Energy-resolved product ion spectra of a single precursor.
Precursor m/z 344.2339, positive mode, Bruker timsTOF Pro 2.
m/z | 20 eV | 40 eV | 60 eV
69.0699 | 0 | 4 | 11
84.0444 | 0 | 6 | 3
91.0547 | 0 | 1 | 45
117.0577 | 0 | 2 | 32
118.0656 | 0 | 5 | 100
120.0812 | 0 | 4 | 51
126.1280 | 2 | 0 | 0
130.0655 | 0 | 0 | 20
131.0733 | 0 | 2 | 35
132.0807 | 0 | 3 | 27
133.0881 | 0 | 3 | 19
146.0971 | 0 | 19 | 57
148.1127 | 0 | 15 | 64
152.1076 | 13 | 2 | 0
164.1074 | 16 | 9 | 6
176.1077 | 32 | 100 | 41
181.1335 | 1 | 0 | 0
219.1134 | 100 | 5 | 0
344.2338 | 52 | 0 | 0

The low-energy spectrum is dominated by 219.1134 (C12H15N2O2+), the high-energy spectrum by 118.0656 (C8H8N+).
ADDUCT: [M+H]+
FORMULA: C20H29N3O2
SMILES: O=C(NCc1ccccc1N1CCOCC1)N(C1CCCC1)C1CC1
